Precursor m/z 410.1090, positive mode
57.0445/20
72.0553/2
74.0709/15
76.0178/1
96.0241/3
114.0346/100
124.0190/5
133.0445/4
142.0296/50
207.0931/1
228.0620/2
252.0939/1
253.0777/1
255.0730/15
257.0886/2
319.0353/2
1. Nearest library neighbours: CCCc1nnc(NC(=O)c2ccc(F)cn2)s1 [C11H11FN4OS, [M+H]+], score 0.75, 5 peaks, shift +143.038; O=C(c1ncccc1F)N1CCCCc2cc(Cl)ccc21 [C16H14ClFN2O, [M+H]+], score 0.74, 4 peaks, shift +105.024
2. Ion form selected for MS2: [M+H]+
3. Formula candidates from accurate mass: C17H17F2N5O3S (-0.7 ppm), C20H25ClNO2PS (-3.6 ppm), C21H25Cl2NOS (-4.1 ppm); 94 CHNOPSFCl formulas within 5 ppm
4. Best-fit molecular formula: C17H17F2N5O3S
5. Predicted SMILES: CN1C(N)=NC(C)(c2cc(NC(=O)c3ccc(F)cn3)ccc2F)CS1(=O)=O
6. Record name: Verubecestat
7. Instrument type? Orbitrap ID-X
8. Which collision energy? 60% (normalized)
